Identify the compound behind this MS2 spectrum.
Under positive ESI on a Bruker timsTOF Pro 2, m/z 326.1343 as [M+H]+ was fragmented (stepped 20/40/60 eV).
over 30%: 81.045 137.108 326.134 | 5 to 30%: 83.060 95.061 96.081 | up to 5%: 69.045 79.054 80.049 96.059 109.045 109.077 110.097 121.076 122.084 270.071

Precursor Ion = C15H21FN3O2S+
Formula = C15H20FN3O2S
Groups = sulfonamide, benzene ring, imidazole, aryl fluoride
Smiles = Cc1cc(F)cc(S(=O)(=O)NCc2nccn2CC(C)C)c1
